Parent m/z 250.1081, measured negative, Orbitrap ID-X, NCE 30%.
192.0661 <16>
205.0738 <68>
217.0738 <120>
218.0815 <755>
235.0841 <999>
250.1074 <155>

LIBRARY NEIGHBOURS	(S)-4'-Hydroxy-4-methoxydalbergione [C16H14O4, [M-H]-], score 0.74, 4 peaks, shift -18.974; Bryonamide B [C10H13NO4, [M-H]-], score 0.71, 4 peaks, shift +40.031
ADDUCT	[M-H]-
NEUTRAL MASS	251.1158
FORMULA	C13H17NO4
FRAGMENTS	235.0841 C12H13NO4-, 218.0815 C12H12NO3-, 217.0738 C12H11NO3-, 205.0738 C11H11NO3-
SMILES	C=CCc1cc(OC)c(O)c(C(=O)NCCO)c1
NAME	Alibendol
